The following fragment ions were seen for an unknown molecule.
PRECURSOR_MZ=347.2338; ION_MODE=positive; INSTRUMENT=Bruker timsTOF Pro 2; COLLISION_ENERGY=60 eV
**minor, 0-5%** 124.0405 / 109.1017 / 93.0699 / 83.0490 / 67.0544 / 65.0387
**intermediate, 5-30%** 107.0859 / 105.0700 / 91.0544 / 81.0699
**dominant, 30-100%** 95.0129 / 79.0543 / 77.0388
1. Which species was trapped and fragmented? [M+H]+
2. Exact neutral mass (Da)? 346.2256
3. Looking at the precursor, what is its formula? C20H31N2O3+
4. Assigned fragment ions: 107.0859 C8H11+; 105.0700 C8H9+; 95.0129 C5H3O2+; 91.0544 C7H7+; 81.0699 C6H9+; 79.0543 C6H7+; 77.0388 C6H5+; 67.0544 C5H7+
5. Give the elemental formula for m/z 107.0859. C8H11+
6. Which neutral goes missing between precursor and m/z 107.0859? C12H20N2O3
7. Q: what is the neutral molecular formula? C20H30N2O3
8. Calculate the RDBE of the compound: 7
9. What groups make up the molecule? amide, secondary amine, piperidine, furan
10. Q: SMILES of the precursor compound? C1CN(C(=O)c2ccoc2)CCC1NC1CC(OCC)C12CCCC2
11. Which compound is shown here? N-{3-ethoxyspiro[3.4]octan-1-yl}-1-(furan-3-carbonyl)piperidin-4-amine
